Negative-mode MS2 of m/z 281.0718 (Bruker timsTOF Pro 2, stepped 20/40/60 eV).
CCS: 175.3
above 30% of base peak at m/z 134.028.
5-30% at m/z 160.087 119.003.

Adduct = [M-H]-
Formula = C11H14N4O3S
Smiles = CC(C)(NS(C)(=O)=O)c1nc(-c2ccncc2)no1
